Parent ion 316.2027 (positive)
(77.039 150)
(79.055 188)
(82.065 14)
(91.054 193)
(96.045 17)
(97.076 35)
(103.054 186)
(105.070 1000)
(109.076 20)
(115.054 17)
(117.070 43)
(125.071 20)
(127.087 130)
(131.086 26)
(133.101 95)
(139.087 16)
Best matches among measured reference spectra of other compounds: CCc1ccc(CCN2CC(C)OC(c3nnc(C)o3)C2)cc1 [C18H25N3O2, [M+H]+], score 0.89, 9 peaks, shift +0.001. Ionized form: [M+H]+. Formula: C18H25N3O2. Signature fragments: 91.054 = benzyl/tropylium, 77.039 = phenyl. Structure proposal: CCc1ccc(C(C)NC(=O)COc2c(C)nn(C)c2C)cc1. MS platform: Bruker timsTOF Pro 2. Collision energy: 60 eV. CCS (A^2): 177.3.
